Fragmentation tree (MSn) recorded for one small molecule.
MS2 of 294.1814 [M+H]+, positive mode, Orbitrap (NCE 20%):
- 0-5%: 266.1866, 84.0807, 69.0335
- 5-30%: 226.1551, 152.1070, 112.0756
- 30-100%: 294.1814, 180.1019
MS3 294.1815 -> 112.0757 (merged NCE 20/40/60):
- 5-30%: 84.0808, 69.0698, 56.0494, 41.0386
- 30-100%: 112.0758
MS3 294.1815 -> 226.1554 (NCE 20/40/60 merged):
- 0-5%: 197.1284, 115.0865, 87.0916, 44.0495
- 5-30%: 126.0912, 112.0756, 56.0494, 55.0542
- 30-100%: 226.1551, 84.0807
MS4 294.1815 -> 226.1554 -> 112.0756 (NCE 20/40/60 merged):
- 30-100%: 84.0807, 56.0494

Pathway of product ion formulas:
C15H24N3O3+ -(C9H14N2O2)-> C6H10NO+
C15H24N3O3+ -(C4H4O)-> C11H20N3O2+ -(C5H10N2O)-> C6H10NO+
1. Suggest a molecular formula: C15H23N3O3
2. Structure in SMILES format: CC1C(=O)NCCN1C(=O)C1CCCN(C(=O)C2CC2)C1
